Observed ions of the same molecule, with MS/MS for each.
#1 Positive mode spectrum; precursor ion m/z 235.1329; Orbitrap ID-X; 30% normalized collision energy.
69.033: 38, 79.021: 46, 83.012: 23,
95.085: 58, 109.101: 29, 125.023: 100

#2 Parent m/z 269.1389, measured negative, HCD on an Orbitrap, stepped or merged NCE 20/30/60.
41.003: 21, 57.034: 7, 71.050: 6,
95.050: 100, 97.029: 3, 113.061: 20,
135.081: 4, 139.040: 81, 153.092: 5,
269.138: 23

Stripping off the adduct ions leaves 270.1468 from 235.1329 as [M+H-2H2O]+, 270.1462 from 269.1389 as [M-H]-.
Give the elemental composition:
C14H22O5
Annotate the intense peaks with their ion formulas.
from the [M-H]- precursor, 139.040 C7H7O3-; 113.061 C6H9O2-; 95.050 C6H7O-; 57.034 C3H5O-; 41.003 C2HO-
Assign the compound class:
Pyranones and derivatives
Enter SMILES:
Cc1c(O)cc(CC(O)C(C)C(O)C(C)C)oc1=O
